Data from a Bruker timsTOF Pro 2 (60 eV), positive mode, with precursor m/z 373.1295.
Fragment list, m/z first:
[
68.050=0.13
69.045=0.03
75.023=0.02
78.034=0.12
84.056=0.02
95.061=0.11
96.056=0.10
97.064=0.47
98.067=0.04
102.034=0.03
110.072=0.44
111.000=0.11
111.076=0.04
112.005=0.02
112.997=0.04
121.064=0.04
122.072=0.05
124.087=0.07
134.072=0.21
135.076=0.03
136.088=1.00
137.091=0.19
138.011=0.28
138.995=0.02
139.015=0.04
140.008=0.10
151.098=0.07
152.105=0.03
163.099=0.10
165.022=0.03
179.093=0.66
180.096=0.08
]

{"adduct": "[M+H]+", "neutral_mass": "372.1214", "precursor_ion": "C16H18ClN8O+", "fragments": "179.093 C8H11N4O+; 136.088 C7H10N3+; 134.072 C7H8N3+; 111.000 C6H4Cl+; 110.072 C5H8N3+; 97.064 C6H9O+; 78.034 C5H4N+; 68.050 C4H6N+", "formula": "C16H17ClN8O", "rdbe": "12", "groups": "amide, benzene ring, aryl chloride", "smiles": "Cc1nc2n(n1)CC(NC(=O)Cn1nnc(-c3ccc(Cl)cc3)n1)CC2"}
